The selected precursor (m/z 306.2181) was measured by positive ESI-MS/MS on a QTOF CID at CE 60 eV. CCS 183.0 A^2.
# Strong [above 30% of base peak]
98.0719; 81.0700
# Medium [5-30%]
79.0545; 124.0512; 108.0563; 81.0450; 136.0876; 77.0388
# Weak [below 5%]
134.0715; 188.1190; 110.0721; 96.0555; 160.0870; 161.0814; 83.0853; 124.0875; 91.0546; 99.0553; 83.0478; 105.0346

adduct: [M+H]+
candidate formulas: C17H27N3O2 (+1.6 ppm), C10H24FN9O (+6.7 ppm), C14H31N3O2S (-9.4 ppm), C15H26F3N3 (+9.6 ppm); 9 CHNOPSFCl formulas within 10 ppm
formula: C17H27N3O2
fragments: 136.0876 C7H10N3+, 124.0512 C5H6N3O+, 108.0563 C5H6N3+, 98.0719 C4H8N3+, 81.0700 C6H9+, 81.0450 C4H5N2+, 79.0545 C6H7+, 77.0388 C6H5+
smiles: Cc1cc(NC(=O)C2CCC(O)CC2)nn1C1CCCCC1
